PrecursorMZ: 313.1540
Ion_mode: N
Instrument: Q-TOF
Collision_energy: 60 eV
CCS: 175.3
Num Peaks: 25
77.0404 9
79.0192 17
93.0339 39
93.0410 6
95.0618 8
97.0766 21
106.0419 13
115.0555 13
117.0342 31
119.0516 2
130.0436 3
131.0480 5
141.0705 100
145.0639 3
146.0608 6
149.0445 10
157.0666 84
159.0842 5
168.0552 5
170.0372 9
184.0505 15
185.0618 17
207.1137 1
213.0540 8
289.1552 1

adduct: [M-H]-
formula: C18H22N2O3
fragments: 157.0666 C11H9O-; 141.0705 C11H9-; 97.0766 C5H9N2-; 93.0339 C6H5O-; 79.0192 C5H3O-
groups: amide; primary amine; benzene ring; piperidine; furan
smiles: Cc1oc(C(=O)N2CCCC(N)C2)cc1COc1ccccc1
